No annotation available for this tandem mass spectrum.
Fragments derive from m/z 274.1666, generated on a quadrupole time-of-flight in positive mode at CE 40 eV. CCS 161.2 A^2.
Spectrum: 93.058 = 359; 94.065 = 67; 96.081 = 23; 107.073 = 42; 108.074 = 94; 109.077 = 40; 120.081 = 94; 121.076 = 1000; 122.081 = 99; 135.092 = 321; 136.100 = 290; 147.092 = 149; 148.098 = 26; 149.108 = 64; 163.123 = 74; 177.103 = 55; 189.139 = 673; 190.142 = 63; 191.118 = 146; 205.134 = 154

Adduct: [M+H]+
Neutral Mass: 273.1590
Precursor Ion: C14H20N5O+
Fragments: 189.139 C12H17N2+; 136.100 C8H12N2+; 135.092 C8H11N2+; 121.076 C7H9N2+; 93.058 C6H7N+
Formula: C14H19N5O
Rdbe: 8
Groups: alcohol, aniline nitrogen, pyridine, piperidine
Smiles: Cc1cc(N2CCCC(O)(Cn3ccnn3)C2)ccn1
Name: 1-(2-methylpyridin-4-yl)-3-[(1H-1,2,3-triazol-1-yl)methyl]piperidin-3-ol
